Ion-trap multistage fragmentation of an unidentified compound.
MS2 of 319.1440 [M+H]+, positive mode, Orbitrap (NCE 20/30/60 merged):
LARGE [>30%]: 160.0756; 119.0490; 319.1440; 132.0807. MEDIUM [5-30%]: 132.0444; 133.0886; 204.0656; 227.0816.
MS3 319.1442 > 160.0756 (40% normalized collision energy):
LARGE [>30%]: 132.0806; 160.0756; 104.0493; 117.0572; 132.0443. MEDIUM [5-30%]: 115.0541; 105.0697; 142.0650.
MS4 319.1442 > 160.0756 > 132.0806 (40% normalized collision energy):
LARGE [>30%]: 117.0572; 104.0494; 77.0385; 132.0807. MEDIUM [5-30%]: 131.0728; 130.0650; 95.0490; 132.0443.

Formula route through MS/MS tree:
C20H19N2O2+ -(C10H9NO)-> C10H10NO+ -(CO)-> C9H10N+
- Anyone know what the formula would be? C20H18N2O2
- What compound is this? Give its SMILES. Cc1ccc(-c2cc(C(=O)N3CCCc4ccccc43)no2)cc1
